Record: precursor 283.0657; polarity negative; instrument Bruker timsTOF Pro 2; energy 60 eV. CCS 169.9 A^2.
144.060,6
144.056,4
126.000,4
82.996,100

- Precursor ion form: [M-H]-
- Predicted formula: C14H12N4OS
- Structure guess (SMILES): O=C(NCc1nc(-c2ccccc2)n[nH]1)c1cccs1
